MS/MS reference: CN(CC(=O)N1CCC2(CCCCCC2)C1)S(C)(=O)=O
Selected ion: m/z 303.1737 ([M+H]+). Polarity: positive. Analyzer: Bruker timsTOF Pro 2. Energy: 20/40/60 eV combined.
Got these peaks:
HIGH (30-100%)	303.1744 [C14H27N2O3S+], 182.1547 [C11H20NO+]
MID (5-30%)	122.0279 [C3H8NO2S+], 260.1319 [C12H22NO3S+], 154.1599 [C10H20N+], 225.1964 [C13H25N2O+], 95.0860 [C7H11+]
LOW (0-5%)	81.0702 [C6H9+]
Collision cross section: 171.5
